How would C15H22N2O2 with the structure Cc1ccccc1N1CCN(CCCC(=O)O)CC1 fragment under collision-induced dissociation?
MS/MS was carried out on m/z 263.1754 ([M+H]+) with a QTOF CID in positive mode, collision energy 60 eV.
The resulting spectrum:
77.0394 [7]  87.0446 [6]  91.0548 [59]  104.0502 [2]  105.0709 [4]  106.0660 [8]  115.0545 [5]  117.0581 [12]  118.0660 [100]  130.0665 [11]  132.0814 [7]  134.0973 [55]  144.0810 [2]  159.0926 [4]  173.1080 [3]  174.1158 [2]
CCS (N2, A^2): 163.2
